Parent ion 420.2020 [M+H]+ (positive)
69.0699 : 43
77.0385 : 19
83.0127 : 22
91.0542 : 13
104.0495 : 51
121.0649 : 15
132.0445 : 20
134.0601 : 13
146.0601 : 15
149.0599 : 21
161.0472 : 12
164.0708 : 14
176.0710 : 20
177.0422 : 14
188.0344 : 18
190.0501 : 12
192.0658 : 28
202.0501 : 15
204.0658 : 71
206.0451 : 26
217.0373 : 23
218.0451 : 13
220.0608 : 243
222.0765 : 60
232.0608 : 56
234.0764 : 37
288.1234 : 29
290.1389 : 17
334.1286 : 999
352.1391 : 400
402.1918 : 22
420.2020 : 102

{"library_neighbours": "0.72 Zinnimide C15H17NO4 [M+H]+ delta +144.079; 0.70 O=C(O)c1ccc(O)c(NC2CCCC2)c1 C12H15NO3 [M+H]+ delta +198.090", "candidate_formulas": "C22H29NO7 (+0.8 ppm), C19H30FNO8 (-2.0 ppm), C15H35ClFN5OS2 (-2.0 ppm); 55 CHNOPSFCl formulas within 5 ppm", "formula": "C22H29NO7", "neutral_losses": "C5H8 (isoprene (C5H8)) to 352.1391", "diagnostic_ions": "69.0699 = prenyl cation", "class": "Carboxylic acids and derivatives / Amino acids, peptides, and analogues", "smiles": "CCC(C)C(C(=O)O)N1Cc2c(OCC=C(C)C)c(C)c(OC)c(C(=O)O)c2C1=O", "instrument": "Orbitrap ID-X, MSn scans merged into one pseudo-MS2", "collision_energy": "merged NCE 15/20/40/60"}
